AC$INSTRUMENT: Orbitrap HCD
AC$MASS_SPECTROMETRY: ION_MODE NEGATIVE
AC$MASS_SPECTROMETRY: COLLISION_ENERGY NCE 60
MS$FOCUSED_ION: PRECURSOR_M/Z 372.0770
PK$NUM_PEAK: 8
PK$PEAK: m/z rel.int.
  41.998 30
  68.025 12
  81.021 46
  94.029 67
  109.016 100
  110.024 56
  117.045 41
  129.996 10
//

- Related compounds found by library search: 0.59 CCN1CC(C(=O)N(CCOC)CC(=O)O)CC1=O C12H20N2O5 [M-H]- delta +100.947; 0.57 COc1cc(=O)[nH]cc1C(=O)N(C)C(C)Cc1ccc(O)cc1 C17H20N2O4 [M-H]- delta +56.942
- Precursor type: [M-H]-
- Computed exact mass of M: 373.0845
- Formula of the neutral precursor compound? C16H15N5O4S
- 2D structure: n1(-c2ccc(C(=O)NS(=O)(=O)c3cccnc3OCC)cc2)cnnc1
